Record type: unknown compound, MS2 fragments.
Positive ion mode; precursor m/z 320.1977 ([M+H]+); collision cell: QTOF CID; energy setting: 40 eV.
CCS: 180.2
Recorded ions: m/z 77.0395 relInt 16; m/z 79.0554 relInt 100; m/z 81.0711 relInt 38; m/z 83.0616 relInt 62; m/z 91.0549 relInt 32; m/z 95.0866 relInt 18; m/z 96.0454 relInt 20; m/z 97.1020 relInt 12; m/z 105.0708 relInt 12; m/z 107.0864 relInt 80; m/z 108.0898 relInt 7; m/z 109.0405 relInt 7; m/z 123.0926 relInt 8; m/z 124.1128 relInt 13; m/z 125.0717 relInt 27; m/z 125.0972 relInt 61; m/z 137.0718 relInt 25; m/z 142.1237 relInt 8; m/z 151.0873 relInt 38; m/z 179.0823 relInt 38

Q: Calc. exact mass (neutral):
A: 319.1896
Q: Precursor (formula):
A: C17H26N3O3+
Q: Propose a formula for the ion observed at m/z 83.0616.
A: C4H7N2+
Q: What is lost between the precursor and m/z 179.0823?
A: C8H15NO
Q: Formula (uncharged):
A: C17H25N3O3
Q: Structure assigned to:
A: 4-(3-cyclopropyl-1,2,4-oxadiazol-5-yl)-N-(octahydro-1-benzofuran-4-yl)butanamide
Q: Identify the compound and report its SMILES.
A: O=C(CCCc1nc(C2CC2)no1)NC1CCCC2OCCC12
